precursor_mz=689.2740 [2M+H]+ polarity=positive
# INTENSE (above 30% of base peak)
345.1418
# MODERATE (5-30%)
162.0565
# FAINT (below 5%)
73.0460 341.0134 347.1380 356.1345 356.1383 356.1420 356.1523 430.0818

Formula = C19H18F2N2O2
Rdbe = 11
Smiles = CNC(=O)c1cccc(C(=O)N2CCCC2c2ccc(F)c(F)c2)c1
Name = 3-[2-(3,4-difluorophenyl)pyrrolidine-1-carbonyl]-N-methylbenzamide
Instrument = Bruker timsTOF Pro 2
Collision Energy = 40 eV
Ccs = 240.2
